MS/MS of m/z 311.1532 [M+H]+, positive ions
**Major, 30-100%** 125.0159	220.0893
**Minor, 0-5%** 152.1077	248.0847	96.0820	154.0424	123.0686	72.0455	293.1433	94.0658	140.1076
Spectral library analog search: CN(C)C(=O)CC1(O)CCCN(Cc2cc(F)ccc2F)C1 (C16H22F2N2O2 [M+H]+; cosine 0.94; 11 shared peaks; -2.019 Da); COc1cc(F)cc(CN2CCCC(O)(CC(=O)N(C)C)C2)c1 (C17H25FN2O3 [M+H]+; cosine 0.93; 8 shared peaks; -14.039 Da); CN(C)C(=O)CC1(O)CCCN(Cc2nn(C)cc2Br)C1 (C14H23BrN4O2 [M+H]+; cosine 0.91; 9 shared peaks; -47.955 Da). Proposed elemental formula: C16H23ClN2O2. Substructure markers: 125.0159 = chlorobenzyl. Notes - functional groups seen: amide, alcohol, tertiary amine, benzene ring, piperidine, aryl chloride. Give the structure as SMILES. CN(C)C(=O)CC1(O)CCCN(Cc2cccc(Cl)c2)C1. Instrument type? Bruker timsTOF Pro 2. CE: 40 eV. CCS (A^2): 173.2.
